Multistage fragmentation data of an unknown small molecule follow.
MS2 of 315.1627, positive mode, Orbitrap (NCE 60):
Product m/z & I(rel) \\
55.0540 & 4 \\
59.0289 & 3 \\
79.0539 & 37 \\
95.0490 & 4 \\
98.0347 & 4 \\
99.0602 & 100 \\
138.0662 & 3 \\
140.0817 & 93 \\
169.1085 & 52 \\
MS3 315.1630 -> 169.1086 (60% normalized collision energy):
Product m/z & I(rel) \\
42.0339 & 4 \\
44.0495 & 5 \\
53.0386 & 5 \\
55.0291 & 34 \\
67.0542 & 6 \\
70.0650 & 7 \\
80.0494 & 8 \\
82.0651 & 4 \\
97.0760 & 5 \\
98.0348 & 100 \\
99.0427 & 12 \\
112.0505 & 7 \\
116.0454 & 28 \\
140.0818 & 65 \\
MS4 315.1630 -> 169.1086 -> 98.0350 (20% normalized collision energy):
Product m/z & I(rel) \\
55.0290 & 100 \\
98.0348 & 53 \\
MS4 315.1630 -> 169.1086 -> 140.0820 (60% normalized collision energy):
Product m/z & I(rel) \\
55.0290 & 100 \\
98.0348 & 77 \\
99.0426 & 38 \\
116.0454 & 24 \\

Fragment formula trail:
C14H21F2N4O2+ -(C7H8F2O)-> C7H13N4O+ -(C4H9N)-> C3H4N3O+
C14H21F2N4O2+ -(C7H8F2O)-> C7H13N4O+ -(CH3N)-> C6H10N3O+
Which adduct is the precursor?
[M+H]+
Molecular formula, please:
C14H20F2N4O2
What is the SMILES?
O=C(C1CCC(F)(F)CC1)N1CCCC(c2nc(=O)[nH][nH]2)C1
